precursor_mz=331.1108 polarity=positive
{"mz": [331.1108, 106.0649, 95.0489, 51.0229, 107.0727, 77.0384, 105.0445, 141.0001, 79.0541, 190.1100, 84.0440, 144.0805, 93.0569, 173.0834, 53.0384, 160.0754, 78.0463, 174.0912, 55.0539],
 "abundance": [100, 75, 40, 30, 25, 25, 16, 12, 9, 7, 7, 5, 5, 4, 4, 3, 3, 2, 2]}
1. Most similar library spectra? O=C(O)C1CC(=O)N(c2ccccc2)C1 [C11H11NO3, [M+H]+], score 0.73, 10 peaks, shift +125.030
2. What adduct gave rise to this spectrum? [M+H]+
3. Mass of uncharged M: 330.1038
4. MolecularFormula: C17H18N2O3S
5. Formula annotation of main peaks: 190.1100 C11H14N2O+; 141.0001 C6H5O2S+; 107.0727 C7H9N+; 106.0649 C7H8N+; 84.0440 C4H6NO+; 79.0541 C6H7+; 77.0384 C6H5+; 51.0229 C4H3+
6. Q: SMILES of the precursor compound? O=C1CC(CNS(=O)(=O)c2ccccc2)CN1c1ccccc1
7. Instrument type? Orbitrap ID-X, MSn scans merged into one pseudo-MS2
8. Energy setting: NCE 20/40/45/60 merged
